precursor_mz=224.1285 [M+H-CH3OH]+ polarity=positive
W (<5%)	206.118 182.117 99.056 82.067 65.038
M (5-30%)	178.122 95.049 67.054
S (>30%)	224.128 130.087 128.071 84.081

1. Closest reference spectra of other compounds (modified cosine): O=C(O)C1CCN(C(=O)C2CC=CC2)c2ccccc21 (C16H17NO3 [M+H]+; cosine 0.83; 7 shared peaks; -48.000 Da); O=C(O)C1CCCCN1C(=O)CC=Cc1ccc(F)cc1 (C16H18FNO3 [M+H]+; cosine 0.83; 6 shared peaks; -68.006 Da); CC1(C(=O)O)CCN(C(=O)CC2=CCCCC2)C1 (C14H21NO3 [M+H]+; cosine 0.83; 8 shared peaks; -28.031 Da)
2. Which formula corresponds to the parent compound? C13H21NO4
3. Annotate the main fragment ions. 206.118 C12H16NO2+; 182.117 C10H16NO2+; 178.122 C11H16NO+; 130.087 C6H12NO2+; 128.071 C6H10NO2+; 95.049 C6H7O+; 84.081 C5H10N+; 67.054 C5H7+
4. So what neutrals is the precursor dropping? H2O (water) to 206.118, CH2O2 (formic acid (or H2O + CO)) to 178.122
5. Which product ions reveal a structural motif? 84.081 = tetrahydropyridinium (piperidine type)
6. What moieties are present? carboxylic acid, amide, methoxy, piperidine
7. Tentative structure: COC1(CC(=O)N2CCCCC2C(=O)O)CCC1
8. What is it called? (2R)-1-[2-(1-methoxycyclobutyl)acetyl]piperidine-2-carboxylic acid
9. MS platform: Bruker timsTOF Pro 2
10. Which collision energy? stepped 20/40/60 eV
11. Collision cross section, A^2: 147.8
